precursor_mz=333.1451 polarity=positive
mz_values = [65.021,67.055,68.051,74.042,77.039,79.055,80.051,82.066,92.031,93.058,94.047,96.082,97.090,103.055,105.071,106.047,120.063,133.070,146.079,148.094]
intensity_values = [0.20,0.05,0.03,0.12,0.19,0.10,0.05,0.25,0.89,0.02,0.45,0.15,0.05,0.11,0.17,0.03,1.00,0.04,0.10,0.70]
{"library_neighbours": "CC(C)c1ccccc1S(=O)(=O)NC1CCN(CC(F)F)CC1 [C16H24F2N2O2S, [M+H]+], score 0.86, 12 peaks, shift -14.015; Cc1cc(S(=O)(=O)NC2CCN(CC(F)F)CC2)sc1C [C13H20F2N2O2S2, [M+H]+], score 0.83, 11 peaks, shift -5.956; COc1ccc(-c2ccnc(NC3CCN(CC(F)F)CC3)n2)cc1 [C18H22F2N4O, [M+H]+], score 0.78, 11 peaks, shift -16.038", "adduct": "[M+H]+", "formula": "C15H22F2N2O2S", "rdbe": "5", "smiles": "CCc1ccccc1S(=O)(=O)NC1CCN(CC(F)F)CC1", "name": "N-[1-(2,2-difluoroethyl)piperidin-4-yl]-2-ethylbenzene-1-sulfonamide", "instrument": "Bruker timsTOF Pro 2", "collision_energy": "60 eV", "ccs": "171.2"}
